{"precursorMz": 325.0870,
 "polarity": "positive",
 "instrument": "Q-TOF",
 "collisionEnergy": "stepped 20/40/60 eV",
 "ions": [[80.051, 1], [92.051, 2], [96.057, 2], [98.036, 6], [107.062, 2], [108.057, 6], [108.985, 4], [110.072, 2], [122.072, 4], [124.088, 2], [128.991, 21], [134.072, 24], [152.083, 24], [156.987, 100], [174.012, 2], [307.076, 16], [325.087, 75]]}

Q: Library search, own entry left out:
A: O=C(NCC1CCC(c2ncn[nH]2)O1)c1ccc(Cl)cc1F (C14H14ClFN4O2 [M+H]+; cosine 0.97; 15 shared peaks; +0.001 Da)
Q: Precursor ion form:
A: [M+H]+
Q: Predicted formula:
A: C14H14ClFN4O2
Q: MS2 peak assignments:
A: 307.076 C14H13ClFN4O+, 156.987 C7H3ClFO+, 128.991 C6H3ClF+
Q: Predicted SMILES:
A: C(=O)(NCC1CCC(c2ncn[nH]2)O1)c1c(F)cccc1Cl
Q: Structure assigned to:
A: 2-chloro-6-fluoro-N-{[(2R,5S)-5-(1H-1,2,4-triazol-5-yl)oxolan-2-yl]methyl}benzamide
